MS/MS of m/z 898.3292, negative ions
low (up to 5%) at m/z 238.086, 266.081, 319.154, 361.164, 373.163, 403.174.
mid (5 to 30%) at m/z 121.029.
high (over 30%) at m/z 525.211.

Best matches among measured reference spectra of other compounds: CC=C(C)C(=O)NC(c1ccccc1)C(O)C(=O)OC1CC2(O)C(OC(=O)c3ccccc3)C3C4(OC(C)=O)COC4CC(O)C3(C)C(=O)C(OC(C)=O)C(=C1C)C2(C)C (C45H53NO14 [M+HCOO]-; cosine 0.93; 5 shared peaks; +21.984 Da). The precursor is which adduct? [M+HCOO]-. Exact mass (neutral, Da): 853.3310. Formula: C47H51NO14. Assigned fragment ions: 525.211 C29H33O9-. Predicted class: Diterpenoids. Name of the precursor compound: 7-Epitaxol. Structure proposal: CC(=O)OC1C(=O)C2(C)C(O)CC3OCC3(OC(C)=O)C2C(OC(=O)c2ccccc2)C2(O)CC(OC(=O)C(O)C(NC(=O)c3ccccc3)c3ccccc3)C(C)=C1C2(C)C. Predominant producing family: Taxaceae. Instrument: Orbitrap ID-X. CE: 15% (normalized).
